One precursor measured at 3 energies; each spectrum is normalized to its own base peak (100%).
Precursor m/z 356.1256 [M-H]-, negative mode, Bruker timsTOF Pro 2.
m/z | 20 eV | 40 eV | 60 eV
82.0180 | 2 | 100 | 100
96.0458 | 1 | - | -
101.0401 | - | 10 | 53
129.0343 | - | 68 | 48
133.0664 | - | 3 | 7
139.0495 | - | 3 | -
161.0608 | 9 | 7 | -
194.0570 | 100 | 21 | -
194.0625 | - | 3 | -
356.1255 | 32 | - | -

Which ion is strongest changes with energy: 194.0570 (C8H8N3O3-) at the low end, 82.0180 (C3H2N2O-) at the high end.
Major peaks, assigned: 194.0570 C8H8N3O3-; 129.0343 C9H5O-; 101.0401 C8H5-; 82.0180 C3H2N2O-. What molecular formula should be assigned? C18H19N3O5. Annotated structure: COCc1c(C(=O)NC2COCC2Oc2cn[nH]c2)oc2ccccc12.
